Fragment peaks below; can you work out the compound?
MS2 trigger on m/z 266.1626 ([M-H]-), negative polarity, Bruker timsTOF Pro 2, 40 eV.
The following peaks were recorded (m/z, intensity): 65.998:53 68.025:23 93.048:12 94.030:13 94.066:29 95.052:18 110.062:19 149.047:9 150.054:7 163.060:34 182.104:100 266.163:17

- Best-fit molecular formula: C12H21N5O2
- Which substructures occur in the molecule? amide; tertiary amine
- Any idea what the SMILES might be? CN(C)CCN(CC1CCCO1)C(=O)c1c[nH]nn1
